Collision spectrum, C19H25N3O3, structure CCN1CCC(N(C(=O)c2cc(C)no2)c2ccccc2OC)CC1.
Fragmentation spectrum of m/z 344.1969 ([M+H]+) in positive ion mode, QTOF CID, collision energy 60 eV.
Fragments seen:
strong (>30%): 84.0808 [C5H10N+] 112.1126 [C7H14N+]
medium (5-30%): 69.0698 [C5H9+] 82.0648 [C5H8N+] 110.0968 [C7H12N+]
weak (<5%): 82.0287 [C4H4NO+] 97.0892 [C6H11N+] 108.0454
Collision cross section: 180.1
